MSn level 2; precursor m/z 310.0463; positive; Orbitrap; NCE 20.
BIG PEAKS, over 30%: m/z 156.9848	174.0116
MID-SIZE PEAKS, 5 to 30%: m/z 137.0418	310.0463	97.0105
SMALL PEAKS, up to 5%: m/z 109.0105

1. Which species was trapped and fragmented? [M+H]+
2. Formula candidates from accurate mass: C15H13ClFNOS (-0.1 ppm), C9H12ClF4NO4 (-0.2 ppm), C8H12F4NO5P (+0.3 ppm), C12H8FN3O6 (-2.2 ppm); 33 CHNOPSFCl formulas within 5 ppm
3. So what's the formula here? C15H13ClFNOS
4. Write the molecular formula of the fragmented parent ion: C15H14ClFNOS+
5. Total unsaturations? 9
6. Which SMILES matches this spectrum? O=C(NCC1(c2cccs2)CC1)c1c(F)cccc1Cl
